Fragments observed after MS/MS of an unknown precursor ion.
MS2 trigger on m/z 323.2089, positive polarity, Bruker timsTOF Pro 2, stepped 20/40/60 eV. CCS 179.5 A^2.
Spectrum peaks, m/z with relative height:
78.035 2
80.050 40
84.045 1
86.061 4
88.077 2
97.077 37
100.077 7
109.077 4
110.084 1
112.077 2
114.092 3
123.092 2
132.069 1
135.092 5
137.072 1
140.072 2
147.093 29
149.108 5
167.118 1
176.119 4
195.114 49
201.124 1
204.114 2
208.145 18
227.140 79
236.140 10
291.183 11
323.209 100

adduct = [M+H]+
formula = C16H26N4O3
smiles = COC1CC(c2nc(C)c(C)[nH]2)N(CC(=O)N2CCOCC2)C1
